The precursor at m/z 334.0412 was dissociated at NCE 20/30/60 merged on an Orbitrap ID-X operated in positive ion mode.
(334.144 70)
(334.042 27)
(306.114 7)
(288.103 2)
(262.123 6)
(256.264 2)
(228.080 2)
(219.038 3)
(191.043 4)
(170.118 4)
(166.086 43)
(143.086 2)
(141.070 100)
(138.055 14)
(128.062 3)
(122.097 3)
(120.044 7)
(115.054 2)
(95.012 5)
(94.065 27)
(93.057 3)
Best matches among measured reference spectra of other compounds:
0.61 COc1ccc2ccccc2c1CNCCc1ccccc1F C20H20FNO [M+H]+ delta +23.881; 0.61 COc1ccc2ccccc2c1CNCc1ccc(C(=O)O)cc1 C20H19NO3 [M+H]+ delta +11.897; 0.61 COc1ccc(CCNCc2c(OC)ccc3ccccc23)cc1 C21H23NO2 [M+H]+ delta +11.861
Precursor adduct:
[M+Na]+
Neutral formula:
C13H8F3N3O3
Identify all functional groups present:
ester, methoxy, furan, pyrazole, pyrimidine, trifluoromethyl
Annotated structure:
COC(=O)c1cnn2c(C(F)(F)F)cc(-c3ccco3)nc12
